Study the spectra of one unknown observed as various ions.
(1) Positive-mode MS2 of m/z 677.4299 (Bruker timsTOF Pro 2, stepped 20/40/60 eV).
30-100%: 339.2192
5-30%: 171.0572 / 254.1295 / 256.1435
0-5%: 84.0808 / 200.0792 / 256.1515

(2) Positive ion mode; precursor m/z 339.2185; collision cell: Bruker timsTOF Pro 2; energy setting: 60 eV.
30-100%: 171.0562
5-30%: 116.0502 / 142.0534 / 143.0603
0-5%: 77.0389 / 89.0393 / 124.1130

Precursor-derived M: 338.2113 from 677.4299 as [2M+H]+, 338.2112 from 339.2185 as [M+H]+.
1. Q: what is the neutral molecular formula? C20H26N4O
2. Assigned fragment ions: from the [M+H]+ precursor, 171.0562 C10H7N2O+, 143.0603 C9H7N2+, 142.0534 C9H6N2+
3. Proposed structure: N1(C(=O)c2ccn(-c3ccccc3)n2)CCC(N2CCCCC2)CC1
